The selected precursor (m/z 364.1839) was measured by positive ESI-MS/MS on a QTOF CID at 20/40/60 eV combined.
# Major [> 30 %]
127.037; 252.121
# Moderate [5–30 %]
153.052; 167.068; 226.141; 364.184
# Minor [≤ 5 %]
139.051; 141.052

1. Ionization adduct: [M+H]+
2. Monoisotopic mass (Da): 363.1758
3. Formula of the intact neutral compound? C19H23F2N3O2
4. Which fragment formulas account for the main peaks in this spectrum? 252.121 C14H16F2NO+, 226.141 C13H18F2N+, 167.068 C10H9F2+, 153.052 C9H7F2+, 127.037 C7H5F2+
5. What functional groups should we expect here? urea, benzene ring, piperidine, aryl fluoride
6. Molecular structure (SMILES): Cc1cc(CNC(=O)N2CCC(CCc3ccc(F)cc3F)CC2)no1
